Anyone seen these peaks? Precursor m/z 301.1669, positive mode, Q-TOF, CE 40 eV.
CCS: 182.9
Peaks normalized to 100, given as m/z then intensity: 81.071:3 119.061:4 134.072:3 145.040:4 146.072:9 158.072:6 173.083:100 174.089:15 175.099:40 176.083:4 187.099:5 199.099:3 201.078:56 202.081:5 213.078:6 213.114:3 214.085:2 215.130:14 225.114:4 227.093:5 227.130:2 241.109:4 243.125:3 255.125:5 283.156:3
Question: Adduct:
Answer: [M+H]+
Question: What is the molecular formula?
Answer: C16H20N4O2
Question: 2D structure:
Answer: CCC1OCCC1C(=O)Nc1ccc(-c2ncn(C)n2)cc1
Question: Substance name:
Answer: rac-(2R,3S)-2-ethyl-N-[4-(1-methyl-1H-1,2,4-triazol-3-yl)phenyl]oxolane-3-carboxamide
